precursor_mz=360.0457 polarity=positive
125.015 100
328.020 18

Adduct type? [M+H]+. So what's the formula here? C18H14ClNO3S. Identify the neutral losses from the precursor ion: CH4O (methanol) to 328.020. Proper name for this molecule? methyl 2-{[(2-chlorophenyl)methyl]sulfanyl}-4-oxo-1,4-dihydroquinoline-3-carboxylate. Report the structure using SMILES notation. COC(=O)C1C(=O)c2ccccc2N=C1SCc1ccccc1Cl. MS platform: Orbitrap ID-X. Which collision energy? NCE 30%.
